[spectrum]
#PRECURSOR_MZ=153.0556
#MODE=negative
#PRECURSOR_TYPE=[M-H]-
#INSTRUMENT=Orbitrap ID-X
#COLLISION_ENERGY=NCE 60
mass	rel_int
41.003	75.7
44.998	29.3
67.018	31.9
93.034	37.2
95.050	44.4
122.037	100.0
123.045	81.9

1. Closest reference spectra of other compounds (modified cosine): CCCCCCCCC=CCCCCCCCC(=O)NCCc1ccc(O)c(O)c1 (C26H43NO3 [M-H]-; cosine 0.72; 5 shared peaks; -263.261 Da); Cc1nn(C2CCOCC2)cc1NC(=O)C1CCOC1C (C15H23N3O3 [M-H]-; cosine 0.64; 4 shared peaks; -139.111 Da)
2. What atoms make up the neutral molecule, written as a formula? C8H10O3
3. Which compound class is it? Tyrosols and derivatives
4. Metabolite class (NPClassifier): Shikimates and Phenylpropanoids > Phenylethanoids (C6-C2) > Phenylethanoids
5. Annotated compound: Hydroxytyrosol
6. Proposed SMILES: OCCc1ccc(O)c(O)c1
7. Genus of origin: Olea
